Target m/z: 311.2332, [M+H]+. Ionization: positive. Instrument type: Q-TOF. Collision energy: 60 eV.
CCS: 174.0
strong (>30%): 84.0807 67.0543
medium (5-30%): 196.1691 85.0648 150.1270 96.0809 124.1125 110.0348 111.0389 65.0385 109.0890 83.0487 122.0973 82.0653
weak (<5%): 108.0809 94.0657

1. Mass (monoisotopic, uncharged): 310.2256
2. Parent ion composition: C17H31N2O3+
3. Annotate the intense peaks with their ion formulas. 196.1691 C12H22NO+; 84.0807 C5H10N+; 67.0543 C5H7+
4. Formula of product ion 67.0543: C5H7+
5. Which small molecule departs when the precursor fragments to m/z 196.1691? C5H9NO2
6. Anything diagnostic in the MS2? 84.0807 = tetrahydropyridinium (piperidine type)
7. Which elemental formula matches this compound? C17H30N2O3
8. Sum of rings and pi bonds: 4
9. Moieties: amide; tertiary amine; piperidine; morpholine
10. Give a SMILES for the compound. CCOC1CC(CN2CCCCC2C(=O)N2CCOCC2)C1
11. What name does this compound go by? 4-{1-[(3-ethoxycyclobutyl)methyl]piperidine-2-carbonyl}morpholine
